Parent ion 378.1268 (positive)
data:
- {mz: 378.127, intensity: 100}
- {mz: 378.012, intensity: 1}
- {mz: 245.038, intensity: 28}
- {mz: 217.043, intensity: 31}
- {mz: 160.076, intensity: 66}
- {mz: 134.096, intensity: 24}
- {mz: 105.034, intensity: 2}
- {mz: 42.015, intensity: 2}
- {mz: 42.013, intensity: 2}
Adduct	[M+H]+
Candidate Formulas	C20H21ClFNO3 (+0.3 ppm), C21H19N3O2S (-0.7 ppm), C12H19N5O9 (+3.3 ppm), C12H19F4N3O6 (-3.9 ppm); 57 CHNOPSFCl formulas within 5 ppm
Formula	C21H19N3O2S
Precursor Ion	C21H20N3O2S+
Fragments	245.038 C12H9N2O2S+, 217.043 C11H9N2OS+, 160.076 C10H10NO+
Diagnostic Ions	105.034 = benzoyl
Rdbe	14
Smiles	O=C(Nc1nc(CC(=O)N2CCCc3ccccc32)cs1)c1ccccc1
Instrument	Orbitrap ID-X
Collision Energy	20% (normalized)
